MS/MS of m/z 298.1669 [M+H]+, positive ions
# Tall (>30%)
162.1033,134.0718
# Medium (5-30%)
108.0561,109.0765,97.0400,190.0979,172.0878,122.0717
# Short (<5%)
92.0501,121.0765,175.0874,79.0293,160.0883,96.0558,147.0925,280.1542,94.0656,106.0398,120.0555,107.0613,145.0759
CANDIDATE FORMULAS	C16H19N5O (+2.2 ppm), C11H25FN3O3P (-7.2 ppm), C13H25F2NO2S (+7.5 ppm), C10H24ClN5O3 (+9.6 ppm); 19 CHNOPSFCl formulas within 10 ppm
FORMULA	C16H19N5O
FRAGMENTS	190.0979 C10H12N3O+; 162.1033 C9H12N3+; 134.0718 C7H8N3+; 109.0765 C6H9N2+; 108.0561 C5H6N3+
RDBE	10
GROUPS	amide; pyridine; piperidine; pyrimidine
SMILES	Cc1ccc(NC(=O)C2CCCN(c3ncccn3)C2)nc1
INSTRUMENT	Bruker timsTOF Pro 2
COLLISION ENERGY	40 eV
CCS	167.7
